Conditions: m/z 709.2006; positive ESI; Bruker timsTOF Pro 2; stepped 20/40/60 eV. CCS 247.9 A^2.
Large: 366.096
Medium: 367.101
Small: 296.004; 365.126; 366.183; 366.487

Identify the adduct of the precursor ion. [2M+Na]+
Exact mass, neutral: 343.1054
Formula: C16H19F2NO3S
